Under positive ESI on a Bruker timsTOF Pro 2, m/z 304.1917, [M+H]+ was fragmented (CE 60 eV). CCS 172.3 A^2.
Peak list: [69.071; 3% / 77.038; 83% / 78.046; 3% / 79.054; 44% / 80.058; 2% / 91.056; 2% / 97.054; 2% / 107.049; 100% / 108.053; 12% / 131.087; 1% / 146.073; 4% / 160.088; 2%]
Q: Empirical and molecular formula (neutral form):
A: C18H25NO3
Q: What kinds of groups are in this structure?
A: amide; alcohol; benzene ring
Q: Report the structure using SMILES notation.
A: CC(O)(C(=O)NCc1ccc(OC2CCCC2)cc1)C1CC1
